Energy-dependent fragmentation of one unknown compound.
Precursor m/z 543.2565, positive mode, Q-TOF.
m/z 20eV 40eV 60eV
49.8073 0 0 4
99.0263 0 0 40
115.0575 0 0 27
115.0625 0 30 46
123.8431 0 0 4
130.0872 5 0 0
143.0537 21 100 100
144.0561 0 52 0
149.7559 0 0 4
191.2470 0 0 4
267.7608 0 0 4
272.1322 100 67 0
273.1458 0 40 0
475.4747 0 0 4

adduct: [2M+H]+
fragments: 272.1322 C13H22NO3S+; 115.0625 C5H9NO2+; 115.0575 C6H11S+; 99.0263 C5H7S+
formula: C13H21NO3S
smiles: O=C(O)C1CCCCN1C(=O)CC1CCSCC1
name: 1-[2-(thian-4-yl)acetyl]piperidine-2-carboxylic acid
